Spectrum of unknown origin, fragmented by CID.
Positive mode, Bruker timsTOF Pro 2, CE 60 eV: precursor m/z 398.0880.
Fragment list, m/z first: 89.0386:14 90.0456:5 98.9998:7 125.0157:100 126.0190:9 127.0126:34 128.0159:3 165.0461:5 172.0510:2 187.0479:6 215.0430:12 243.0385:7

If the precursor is [M+H]+, then M = 398.0880 - 1.0073 = 397.0807 Da.
Got 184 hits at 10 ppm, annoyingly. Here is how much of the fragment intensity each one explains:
C21H19NO3S2 +0.2 ppm, 100%
C13H12F5N5O4 -0.6 ppm, 100%
C18H15ClF3N3O2 +0.6 ppm, 100%
C13H15N7O6S +0.7 ppm, 100%
The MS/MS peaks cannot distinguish C18H15ClF3N3O2 from C21H19NO3S2. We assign C18H15ClF3N3O2 (+0.6 ppm error, RDBE 11).
Annotated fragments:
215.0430 C9H6F3N2O+, loss of C9H10ClNO
187.0479 C8H6F3N2+, loss of C10H10ClNO2
89.0386 C7H5+, loss of C11H11ClF3N3O2
Formula C18H15ClF3N3O2 - structure CN(Cc1ccccc1Cl)C(=O)c1ccc2c(c1)[nH]c(=O)n2CC(F)(F)F.
